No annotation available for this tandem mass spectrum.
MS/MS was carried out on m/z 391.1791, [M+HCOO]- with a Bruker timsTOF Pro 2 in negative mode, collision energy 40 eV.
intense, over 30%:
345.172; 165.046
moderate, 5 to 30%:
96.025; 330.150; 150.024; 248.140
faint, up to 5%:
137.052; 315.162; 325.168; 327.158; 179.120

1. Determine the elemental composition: C18H23FN4O2
2. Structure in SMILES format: CCn1cc(C(=O)NC(C)c2cncc(F)c2)c(C2CCOCC2)n1
